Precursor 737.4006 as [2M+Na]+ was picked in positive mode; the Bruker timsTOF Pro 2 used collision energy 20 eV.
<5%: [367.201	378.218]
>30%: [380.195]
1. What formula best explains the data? C20H27N3O3
